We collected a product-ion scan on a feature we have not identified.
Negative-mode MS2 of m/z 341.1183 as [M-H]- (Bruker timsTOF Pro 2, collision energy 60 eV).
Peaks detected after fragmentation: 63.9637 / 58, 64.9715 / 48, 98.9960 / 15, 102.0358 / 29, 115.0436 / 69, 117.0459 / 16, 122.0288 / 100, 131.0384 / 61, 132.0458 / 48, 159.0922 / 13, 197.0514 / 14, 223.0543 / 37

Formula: C15H22N2O5S
Name: propan-2-yl 2-({3-[(propan-2-yl)sulfamoyl]phenyl}formamido)acetate
Smiles: CC(C)NS(=O)(=O)c1cccc(C(=O)NCC(=O)OC(C)C)c1
